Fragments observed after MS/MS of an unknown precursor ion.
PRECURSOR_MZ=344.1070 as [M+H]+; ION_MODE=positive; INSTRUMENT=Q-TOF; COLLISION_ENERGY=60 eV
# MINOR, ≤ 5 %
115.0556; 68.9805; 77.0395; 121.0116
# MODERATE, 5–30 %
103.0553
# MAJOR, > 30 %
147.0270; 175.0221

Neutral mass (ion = [M+H]+): 344.1070 - 1.0073 = 343.0997 Da.
Accurate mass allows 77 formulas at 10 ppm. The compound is C17H17N3O3S (+1.9 ppm, 11 rings plus double bonds).
So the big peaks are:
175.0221 C10H7OS+, loss of C7H11N3O2
147.0270 C9H7S+, loss of C8H11N3O3
Bond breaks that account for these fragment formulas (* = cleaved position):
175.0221 *C(=O)c1sc2ccccc2c1C
147.0270 *c1sc2ccccc2c1C
Structure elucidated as Cc1nnc(C2COCCN2C(=O)c2sc3ccccc3c2C)o1; its formula is C17H17N3O3S.
